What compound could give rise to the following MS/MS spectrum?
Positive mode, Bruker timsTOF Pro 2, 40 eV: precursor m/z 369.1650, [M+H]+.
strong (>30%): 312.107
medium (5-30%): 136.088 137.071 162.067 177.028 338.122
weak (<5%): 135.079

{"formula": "C16H19F3N6O", "smiles": "CN1CCN(c2ccc(NC(=O)c3cnn(CC(F)(F)F)c3)cn2)CC1"}
